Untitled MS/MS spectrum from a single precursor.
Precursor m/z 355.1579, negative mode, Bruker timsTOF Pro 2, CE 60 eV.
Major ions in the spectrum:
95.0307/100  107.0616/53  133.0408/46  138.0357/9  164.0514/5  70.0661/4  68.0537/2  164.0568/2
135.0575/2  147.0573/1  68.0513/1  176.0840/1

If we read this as [M-H]-, the neutral should be 355.1579 + 1.0073 = 356.1652 Da.
Taking C19H21FN4O2 from the 61 candidates at 10 ppm (+0.9 ppm error, RDBE 11).
Product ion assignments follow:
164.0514 C9H7FNO-, loss of C10H13N3O
138.0357 C7H5FNO-, loss of C12H15N3O
133.0408 C7H5N2O-, loss of C12H15FN2O
107.0616 C6H7N2-, loss of C13H13FN2O2
95.0307 C6H4F-, loss of C13H16N4O2
70.0661 C4H8N-, loss of C15H12FN3O2
Portions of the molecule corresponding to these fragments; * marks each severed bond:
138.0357 *N(*)C(=O)c1ccc(F)cc1
133.0408 *C(=O)c1c[nH]nc1C1CC1
107.0616 *c1c[nH]nc1C1CC1
95.0307 *c1ccc(F)cc1
Identification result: 1-(3-cyclopropyl-1H-pyrazole-4-carbonyl)-4-(4-fluorobenzoyl)-1,4-diazepane (C19H21FN4O2) with SMILES O=C(c1ccc(F)cc1)N1CCCN(C(=O)c2c[nH]nc2C2CC2)CC1.
